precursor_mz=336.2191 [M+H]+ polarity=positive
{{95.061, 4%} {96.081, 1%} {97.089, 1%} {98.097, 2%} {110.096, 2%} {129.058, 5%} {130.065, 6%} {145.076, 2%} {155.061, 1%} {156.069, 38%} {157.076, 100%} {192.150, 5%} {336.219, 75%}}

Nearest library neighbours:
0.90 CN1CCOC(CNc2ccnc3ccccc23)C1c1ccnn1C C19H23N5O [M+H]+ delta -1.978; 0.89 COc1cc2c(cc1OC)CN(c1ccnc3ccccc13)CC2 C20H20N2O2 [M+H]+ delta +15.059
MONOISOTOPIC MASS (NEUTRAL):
335.2110
Possible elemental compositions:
C20H25N5 (+2.5 ppm), C19H30ClN3 (-3.0 ppm), C17H31F2NOS (+7.1 ppm), C13H30N5O3P (+9.5 ppm); 17 CHNOPSFCl formulas within 10 ppm
Give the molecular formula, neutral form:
C20H25N5
Structural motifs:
tertiary amine, benzene ring, pyridine, piperidine, pyrazole
Give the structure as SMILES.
CN1CCCC(CNc2ccnc3ccccc23)C1c1ccnn1C
MS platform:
Bruker timsTOF Pro 2
CE:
20/40/60 eV combined
CCS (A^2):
178.4
